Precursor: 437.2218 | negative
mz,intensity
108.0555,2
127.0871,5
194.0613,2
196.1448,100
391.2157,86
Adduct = [M+HCOO]-
Candidate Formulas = C15H33ClN8S (-0.4 ppm), C20H29FN4O3 (+3.1 ppm), C21H38Cl2O2 (-3.3 ppm), C14H30FN8O2P (+5.8 ppm), C18H28F4N4O (+9.4 ppm); 53 CHNOPSFCl formulas within 10 ppm
Formula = C20H29FN4O3
Precursor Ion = C21H30FN4O5-
Neutral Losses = CH2O2 (formic acid from the adduct) to 391.2157
Smiles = COc1ccc(CCNC(=O)N2CCN(C(=O)C3CCCN3C)CC2)cc1F
Name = N-[2-(3-fluoro-4-methoxyphenyl)ethyl]-4-(1-methylpyrrolidine-2-carbonyl)piperazine-1-carboxamide
Instrument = Bruker timsTOF Pro 2
Collision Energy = 20/40/60 eV combined
Ccs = 205.4
